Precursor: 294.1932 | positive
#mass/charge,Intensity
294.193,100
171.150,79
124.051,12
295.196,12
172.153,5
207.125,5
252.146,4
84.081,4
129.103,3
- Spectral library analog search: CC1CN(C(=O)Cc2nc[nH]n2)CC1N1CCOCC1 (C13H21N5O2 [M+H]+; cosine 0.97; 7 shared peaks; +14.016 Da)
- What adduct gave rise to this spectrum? [M+H]+
- Identify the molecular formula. C14H23N5O2
- Which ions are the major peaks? 252.146 C11H18N5O2+; 207.125 C10H15N4O+; 171.150 C9H19N2O+; 124.051 C5H6N3O+; 84.081 C5H10N+
- Losses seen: C4H9NO (morpholine) to 207.125
- Annotation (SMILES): Cc1n[nH]c(CC(=O)N2CC(C)C(N3CCOCC3)C2)n1
- So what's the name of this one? 2-(3-methyl-1H-1,2,4-triazol-5-yl)-1-[3-methyl-4-(morpholin-4-yl)pyrrolidin-1-yl]ethan-1-one
- Instrument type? Bruker timsTOF Pro 2
- Which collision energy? 20 eV
- Collision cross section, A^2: 164.7
